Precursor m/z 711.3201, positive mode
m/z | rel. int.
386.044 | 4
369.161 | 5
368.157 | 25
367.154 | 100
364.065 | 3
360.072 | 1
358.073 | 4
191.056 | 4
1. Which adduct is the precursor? [2M+Na]+
2. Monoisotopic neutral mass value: 344.1649
3. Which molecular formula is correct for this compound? C18H21FN4O2
4. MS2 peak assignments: 367.154 C18H21FN4NaO2+; 191.056 C8H7N4O2+
5. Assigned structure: O=C(Nc1cnn(CC2CCCO2)c1)NC1CC1c1cccc(F)c1
6. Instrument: Bruker timsTOF Pro 2
7. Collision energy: 20/40/60 eV combined
8. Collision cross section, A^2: 247.6
